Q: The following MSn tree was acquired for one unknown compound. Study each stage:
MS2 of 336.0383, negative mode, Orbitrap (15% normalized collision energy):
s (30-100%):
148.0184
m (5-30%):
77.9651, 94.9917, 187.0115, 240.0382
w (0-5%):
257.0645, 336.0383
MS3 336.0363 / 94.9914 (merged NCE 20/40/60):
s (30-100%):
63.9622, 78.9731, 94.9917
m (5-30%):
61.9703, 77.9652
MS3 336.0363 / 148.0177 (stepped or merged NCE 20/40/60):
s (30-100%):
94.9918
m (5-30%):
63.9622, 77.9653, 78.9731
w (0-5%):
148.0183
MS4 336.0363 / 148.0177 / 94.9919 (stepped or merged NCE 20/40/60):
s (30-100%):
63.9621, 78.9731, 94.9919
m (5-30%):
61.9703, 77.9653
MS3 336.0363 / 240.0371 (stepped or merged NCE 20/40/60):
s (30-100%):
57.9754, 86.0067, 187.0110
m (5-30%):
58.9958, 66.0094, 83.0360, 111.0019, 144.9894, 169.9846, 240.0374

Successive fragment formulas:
C8H14N7O2S3-, minus C5H8N4S2 gives C3H6N3O2S-, minus C3H3N gives H3N2O2S-
C8H14N7O2S3-, minus H4N2O2S gives C8H10N5S2-
1. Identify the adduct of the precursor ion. [M-H]-
2. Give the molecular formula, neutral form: C8H15N7O2S3
3. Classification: Thiazoles
4. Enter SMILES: NC(N)=Nc1nc(CSCCC(N)=NS(N)(=O)=O)cs1
5. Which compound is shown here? famotidine
